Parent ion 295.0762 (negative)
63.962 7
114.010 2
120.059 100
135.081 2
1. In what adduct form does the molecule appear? [M-H]-
2. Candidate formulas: C13H16N2O4S (+1.3 ppm), C14H12N6S (-3.2 ppm), C11H18FO6P (+3.3 ppm), C13H19ClF2OS (+7.3 ppm); 49 CHNOPSFCl formulas within 10 ppm
3. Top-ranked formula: C13H16N2O4S
4. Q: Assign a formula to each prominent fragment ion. 120.059 C8H8O-, 63.962 O2S-
5. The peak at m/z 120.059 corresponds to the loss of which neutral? C5H7N2O3S
6. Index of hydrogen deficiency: 7
7. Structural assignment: COc1c(C)cc(C)cc1S(=O)(=O)Nc1cnoc1C
8. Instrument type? Bruker timsTOF Pro 2
9. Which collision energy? 60 eV
10. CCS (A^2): 165.3
